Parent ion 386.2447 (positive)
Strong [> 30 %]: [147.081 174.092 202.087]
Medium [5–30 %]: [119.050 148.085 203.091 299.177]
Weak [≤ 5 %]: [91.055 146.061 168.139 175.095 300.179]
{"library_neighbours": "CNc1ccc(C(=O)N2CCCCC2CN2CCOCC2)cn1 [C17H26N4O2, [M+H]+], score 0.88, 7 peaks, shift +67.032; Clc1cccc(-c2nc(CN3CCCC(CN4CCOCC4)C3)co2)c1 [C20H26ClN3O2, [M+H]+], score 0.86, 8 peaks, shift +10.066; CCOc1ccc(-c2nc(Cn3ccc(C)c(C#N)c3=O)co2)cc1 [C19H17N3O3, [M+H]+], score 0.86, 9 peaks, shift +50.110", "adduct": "[M+H]+", "formula": "C22H31N3O3", "fragments": "299.177 C18H23N2O2+; 202.087 C12H12NO2+; 174.092 C11H12NO+; 146.061 C9H8NO+; 119.050 C8H7O+", "groups": "tertiary amine; benzene ring; piperidine; morpholine", "smiles": "CCOc1ccc(-c2nc(CN3CCC(CN4CCOCC4)CC3)co2)cc1", "name": "4-[(1-{[2-(4-ethoxyphenyl)-1,3-oxazol-4-yl]methyl}piperidin-4-yl)methyl]morpholine", "instrument": "Bruker timsTOF Pro 2", "collision_energy": "40 eV", "ccs": "196.6"}
